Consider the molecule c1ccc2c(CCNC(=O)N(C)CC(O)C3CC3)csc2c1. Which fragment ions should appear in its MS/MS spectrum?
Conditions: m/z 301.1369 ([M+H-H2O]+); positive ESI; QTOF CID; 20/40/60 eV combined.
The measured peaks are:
mz,intensity
67.054,3
68.050,10
82.065,5
83.073,8
94.065,3
96.081,5
98.097,100
99.056,2
115.055,3
117.070,5
128.062,20
153.103,7
161.042,17
301.137,44
Collision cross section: 165.2
